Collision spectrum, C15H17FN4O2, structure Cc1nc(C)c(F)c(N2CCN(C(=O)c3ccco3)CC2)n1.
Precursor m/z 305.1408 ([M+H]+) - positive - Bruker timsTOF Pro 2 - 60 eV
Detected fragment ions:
strong (>30%): 95.0134
medium (5-30%): 164.0722 141.0832
weak (<5%): 127.0674 101.0519
Ion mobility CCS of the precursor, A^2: 171.0
